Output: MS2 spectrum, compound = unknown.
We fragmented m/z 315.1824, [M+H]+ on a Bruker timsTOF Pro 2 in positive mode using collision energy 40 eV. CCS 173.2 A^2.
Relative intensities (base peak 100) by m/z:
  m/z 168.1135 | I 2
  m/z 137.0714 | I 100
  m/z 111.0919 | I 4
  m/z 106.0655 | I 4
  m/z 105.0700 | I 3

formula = C17H22N4O2
smiles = Cc1nn(C)c(C)c1C(=O)N(C)C(CC(N)=O)c1ccccc1
